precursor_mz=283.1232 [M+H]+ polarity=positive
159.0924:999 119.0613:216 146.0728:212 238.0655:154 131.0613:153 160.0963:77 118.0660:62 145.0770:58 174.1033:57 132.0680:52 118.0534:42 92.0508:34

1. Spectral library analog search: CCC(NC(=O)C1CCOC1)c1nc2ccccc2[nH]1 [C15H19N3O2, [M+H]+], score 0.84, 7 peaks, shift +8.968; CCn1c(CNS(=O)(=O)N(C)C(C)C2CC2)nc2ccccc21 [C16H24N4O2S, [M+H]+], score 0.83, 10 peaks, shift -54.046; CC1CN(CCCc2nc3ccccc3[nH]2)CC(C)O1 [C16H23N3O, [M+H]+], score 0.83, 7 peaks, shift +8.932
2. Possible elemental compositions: C10H12F2N8 (+2.2 ppm), C12H24ClO3P (+2.7 ppm), C12H18N4O2S (+3.1 ppm), C15H20FO2P (-9.1 ppm); 27 CHNOPSFCl formulas within 10 ppm
3. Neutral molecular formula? C12H18N4O2S
4. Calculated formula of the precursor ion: C12H19N4O2S+
5. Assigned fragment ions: 159.0924 C10H11N2+; 146.0728 C8H8N3+; 119.0613 C7H7N2+
6. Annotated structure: CCn1c(CNS(=O)(=O)N(C)C)nc2ccccc21
7. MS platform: Bruker timsTOF Pro 2
8. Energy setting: 40 eV
9. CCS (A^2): 161.8
